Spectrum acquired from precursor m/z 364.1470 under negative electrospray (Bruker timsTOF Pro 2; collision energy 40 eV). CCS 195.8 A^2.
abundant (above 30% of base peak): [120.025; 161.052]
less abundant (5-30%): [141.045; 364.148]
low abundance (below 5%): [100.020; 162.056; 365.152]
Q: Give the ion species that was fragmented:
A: [M-H]-
Q: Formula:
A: C21H20FN3O2
Q: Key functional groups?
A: amide; benzene ring; pyrazole; aryl fluoride
Q: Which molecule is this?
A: 5-(4-fluorophenyl)-N-{[(2R,3S)-2-phenyloxolan-3-yl]methyl}-1H-pyrazole-3-carboxamide
Q: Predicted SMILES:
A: O=C(NCC1CCOC1c1ccccc1)c1cc(-c2ccc(F)cc2)[nH]n1
